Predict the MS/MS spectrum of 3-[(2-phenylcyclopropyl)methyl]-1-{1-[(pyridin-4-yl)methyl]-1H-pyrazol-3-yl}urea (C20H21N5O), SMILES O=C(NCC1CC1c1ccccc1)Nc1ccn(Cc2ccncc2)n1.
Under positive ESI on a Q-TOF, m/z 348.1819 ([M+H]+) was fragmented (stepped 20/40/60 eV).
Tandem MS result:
mz = { 80.0507, 91.0554, 92.0516, 96.0567, 103.0553, 115.0553, 116.0630, 122.0360, 128.0631, 129.0709, 131.0865, 148.1127, 158.0720, 175.0984, 201.0780, 218.1048, 230.1044, 348.1830 };
intensity = { 5, 59, 29, 2, 3, 8, 16, 8, 3, 13, 82, 8, 3, 6, 100, 46, 30, 47 };
